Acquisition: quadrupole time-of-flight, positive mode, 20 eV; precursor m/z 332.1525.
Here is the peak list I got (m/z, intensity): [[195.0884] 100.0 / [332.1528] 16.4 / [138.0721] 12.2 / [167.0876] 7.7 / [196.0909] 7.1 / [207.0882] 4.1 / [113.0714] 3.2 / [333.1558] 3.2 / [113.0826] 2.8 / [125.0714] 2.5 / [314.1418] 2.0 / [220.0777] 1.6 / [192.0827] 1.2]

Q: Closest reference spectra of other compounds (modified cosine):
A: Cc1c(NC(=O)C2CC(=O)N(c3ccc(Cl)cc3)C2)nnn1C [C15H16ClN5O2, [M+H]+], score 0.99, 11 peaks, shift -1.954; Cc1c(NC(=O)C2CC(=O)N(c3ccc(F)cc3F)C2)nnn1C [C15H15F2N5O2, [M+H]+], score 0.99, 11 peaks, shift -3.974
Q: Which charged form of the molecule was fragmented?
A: [M+H]+
Q: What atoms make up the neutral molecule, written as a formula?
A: C16H18FN5O2
Q: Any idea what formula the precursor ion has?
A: C16H19FN5O2+
Q: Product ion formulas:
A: 207.0882 C9H11N4O2+, 195.0884 C8H11N4O2+, 138.0721 C8H9FN+
Q: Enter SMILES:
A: Cc1cc(N2CC(C(=O)Nc3nnn(C)c3C)CC2=O)ccc1F
Q: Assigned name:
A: N-(1,5-dimethyl-1H-1,2,3-triazol-4-yl)-1-(4-fluoro-3-methylphenyl)-5-oxopyrrolidine-3-carboxamide
